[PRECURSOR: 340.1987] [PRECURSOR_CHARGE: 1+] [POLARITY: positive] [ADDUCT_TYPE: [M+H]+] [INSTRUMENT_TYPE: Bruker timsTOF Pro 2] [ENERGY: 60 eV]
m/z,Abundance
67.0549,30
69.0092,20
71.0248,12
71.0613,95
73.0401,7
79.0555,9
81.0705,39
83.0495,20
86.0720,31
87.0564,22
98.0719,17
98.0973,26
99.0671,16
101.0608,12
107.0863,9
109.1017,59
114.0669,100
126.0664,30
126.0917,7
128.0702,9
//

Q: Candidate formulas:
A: C8H22F5N9 (-1.2 ppm), C15H25N5O4 (+2.3 ppm), C15H33NO3S2 (+3.6 ppm), C10H23F2N9O2 (-8.4 ppm), C13H24F3N5O2 (+9.5 ppm); 26 CHNOPSFCl formulas within 10 ppm
Q: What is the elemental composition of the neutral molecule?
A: C15H25N5O4
Q: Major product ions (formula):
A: 114.0669 C4H8N3O+; 109.1017 C8H13+; 86.0720 C3H8N3+; 81.0705 C6H9+; 71.0613 C3H7N2+
Q: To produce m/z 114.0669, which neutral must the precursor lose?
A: C11H18N2O3
Q: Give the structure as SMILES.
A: CC(NC(=O)NCc1nc(N(C)C)no1)C1CC(C(=O)O)C1(C)C
